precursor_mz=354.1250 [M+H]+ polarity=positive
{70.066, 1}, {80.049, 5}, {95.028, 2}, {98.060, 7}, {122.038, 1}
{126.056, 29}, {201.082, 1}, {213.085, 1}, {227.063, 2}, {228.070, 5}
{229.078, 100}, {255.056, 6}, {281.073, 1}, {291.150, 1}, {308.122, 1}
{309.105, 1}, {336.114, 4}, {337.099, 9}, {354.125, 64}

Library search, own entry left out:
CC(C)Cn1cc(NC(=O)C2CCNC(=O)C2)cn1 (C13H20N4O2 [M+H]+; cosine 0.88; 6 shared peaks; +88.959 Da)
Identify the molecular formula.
C19H16FN3O3
What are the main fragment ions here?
337.099 C19H14FN2O3+, 255.056 C14H8FN2O2+, 229.078 C13H10FN2O+, 126.056 C6H8NO2+, 98.060 C5H8NO+
Tentative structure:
O=C1CC(C(=O)Nc2ccc3nc(-c4ccc(F)cc4)oc3c2)CCN1
Instrument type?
Bruker timsTOF Pro 2
Collision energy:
20/40/60 eV combined
CCS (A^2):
216.2
